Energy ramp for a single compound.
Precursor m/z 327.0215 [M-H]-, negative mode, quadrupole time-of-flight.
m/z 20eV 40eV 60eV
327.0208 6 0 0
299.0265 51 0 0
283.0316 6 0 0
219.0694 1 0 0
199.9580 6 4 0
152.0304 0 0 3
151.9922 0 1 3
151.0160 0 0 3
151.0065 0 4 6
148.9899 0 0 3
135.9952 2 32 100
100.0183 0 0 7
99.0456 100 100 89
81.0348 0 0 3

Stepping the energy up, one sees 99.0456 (C5H7O2-) lose its lead to 135.9952 (C7H3ClN-).
- Molecular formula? C13H13ClN2O4S
- Canonical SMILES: CC1(C)CN(S(=O)(=O)c2ccc(Cl)cc2C#N)C1C(=O)O
